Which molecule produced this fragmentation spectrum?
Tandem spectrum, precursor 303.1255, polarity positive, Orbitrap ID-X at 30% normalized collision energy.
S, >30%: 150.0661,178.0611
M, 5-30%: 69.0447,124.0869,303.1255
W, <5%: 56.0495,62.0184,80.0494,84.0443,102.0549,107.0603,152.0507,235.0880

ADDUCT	[M+H]+
NEUTRAL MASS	302.1179
PRECURSOR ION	C15H16FN4O2+
FRAGMENTS	178.0611 C8H8N3O2+; 150.0661 C7H8N3O+; 124.0869 C6H10N3+; 107.0603 C6H7N2+; 69.0447 C3H5N2+
FORMULA	C15H15FN4O2
RDBE	10
GROUPS	imide; urea; benzene ring; pyrazole; aryl fluoride
SMILES	Cc1ccc(F)c(N2C(=O)NC(C)(Cn3cccn3)C2=O)c1
